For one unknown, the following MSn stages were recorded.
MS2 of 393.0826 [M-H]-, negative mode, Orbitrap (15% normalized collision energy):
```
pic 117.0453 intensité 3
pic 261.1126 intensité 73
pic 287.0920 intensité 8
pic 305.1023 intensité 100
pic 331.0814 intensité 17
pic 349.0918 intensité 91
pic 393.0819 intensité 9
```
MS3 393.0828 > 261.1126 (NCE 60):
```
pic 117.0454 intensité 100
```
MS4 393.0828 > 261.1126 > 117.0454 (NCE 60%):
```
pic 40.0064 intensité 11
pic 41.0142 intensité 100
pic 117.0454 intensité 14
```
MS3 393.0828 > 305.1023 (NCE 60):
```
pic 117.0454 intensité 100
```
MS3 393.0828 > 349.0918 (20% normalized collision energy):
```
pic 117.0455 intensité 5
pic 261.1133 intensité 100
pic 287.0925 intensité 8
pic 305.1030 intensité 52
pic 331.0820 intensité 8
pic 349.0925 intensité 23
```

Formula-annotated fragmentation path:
C19H13N4O6- -(C3O6)-> C16H13N4-
C19H13N4O6- -(C2O4)-> C17H13N4O2-
C19H13N4O6- -(CO2)-> C18H13N4O4-
1. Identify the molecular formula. C19H14N4O6
2. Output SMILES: O=C(O)c1cc(Nc2ccccc2C(=O)O)nc(Nc2ccccc2C(=O)O)n1
